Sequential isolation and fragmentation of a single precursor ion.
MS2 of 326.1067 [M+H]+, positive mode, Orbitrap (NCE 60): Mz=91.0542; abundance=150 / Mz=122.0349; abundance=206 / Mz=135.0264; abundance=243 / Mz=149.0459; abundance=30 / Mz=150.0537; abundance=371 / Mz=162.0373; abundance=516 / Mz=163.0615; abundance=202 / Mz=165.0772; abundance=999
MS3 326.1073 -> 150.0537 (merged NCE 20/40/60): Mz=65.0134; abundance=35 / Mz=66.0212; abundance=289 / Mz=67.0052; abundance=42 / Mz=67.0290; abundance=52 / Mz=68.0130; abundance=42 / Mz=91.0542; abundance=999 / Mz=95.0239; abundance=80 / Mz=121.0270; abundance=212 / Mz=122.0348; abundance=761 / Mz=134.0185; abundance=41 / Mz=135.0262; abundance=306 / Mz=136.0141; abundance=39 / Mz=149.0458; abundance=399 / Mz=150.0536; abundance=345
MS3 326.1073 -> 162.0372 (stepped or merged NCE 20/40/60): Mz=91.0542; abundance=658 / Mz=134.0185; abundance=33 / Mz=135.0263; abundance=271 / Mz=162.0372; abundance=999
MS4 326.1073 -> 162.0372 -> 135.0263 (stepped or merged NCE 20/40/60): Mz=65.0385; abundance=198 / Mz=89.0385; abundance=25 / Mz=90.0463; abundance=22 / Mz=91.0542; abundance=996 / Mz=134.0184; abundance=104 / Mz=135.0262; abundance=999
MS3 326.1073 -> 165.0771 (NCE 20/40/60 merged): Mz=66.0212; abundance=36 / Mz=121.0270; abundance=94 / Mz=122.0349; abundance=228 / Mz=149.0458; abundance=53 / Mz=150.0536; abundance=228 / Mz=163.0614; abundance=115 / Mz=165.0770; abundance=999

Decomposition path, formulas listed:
C16H16N5OS+ -(C10H10NS)-> C6H6N4O+
C16H16N5OS+ -(C7H8N4O)-> C9H8NS+ -(CHN)-> C8H7S+
C16H16N5OS+ -(C9H7NS)-> C7H9N4O+
- Anyone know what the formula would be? C16H15N5OS
- Compound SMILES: CN(C)c1ncc(NC(=O)c2nc(-c3ccccc3)cs2)cn1
